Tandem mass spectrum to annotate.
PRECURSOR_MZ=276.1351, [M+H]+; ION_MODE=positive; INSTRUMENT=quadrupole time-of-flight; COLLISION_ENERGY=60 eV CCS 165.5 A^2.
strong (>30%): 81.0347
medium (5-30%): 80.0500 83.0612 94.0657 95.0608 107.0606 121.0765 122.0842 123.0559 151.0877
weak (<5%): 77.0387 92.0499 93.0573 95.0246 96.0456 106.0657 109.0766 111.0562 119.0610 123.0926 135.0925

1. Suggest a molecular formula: C14H17N3O3
2. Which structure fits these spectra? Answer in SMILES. C1COC(c2ccnn2C)C1C(=O)NCc1ccco1
3. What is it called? (2R,3R)-N-[(furan-2-yl)methyl]-2-(1-methyl-1H-pyrazol-5-yl)oxolane-3-carboxamide
